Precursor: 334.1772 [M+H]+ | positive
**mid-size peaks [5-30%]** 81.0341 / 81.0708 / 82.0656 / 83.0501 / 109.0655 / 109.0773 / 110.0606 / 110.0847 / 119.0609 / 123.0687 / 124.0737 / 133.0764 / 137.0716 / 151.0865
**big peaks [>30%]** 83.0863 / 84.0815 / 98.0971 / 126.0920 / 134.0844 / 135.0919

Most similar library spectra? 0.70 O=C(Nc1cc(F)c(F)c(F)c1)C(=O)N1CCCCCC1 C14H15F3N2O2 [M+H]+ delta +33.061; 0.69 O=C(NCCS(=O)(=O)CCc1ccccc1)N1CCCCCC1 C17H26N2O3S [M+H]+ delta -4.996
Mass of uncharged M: 333.1689
So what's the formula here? C17H23N3O4
Key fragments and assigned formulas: 134.0844 C8H10N2+; 126.0920 C7H12NO+; 98.0971 C6H12N+; 84.0815 C5H10N+; 83.0863 C6H11+
Putative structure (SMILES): Cc1ccc(N2CCN(C(=O)C(=O)N3CCCC(C)C3)CC2=O)o1
Instrument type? Bruker timsTOF Pro 2
Collision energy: 60 eV
